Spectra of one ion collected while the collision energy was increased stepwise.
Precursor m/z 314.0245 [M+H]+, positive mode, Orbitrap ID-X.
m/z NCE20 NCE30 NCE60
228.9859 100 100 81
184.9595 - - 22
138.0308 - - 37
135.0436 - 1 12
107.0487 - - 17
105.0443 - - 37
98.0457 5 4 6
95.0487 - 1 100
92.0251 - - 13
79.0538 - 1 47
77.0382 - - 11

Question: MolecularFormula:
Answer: C10H12BrN5O2
Question: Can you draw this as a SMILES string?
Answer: COc1cc(CNc2nn[nH]n2)cc(Br)c1OC
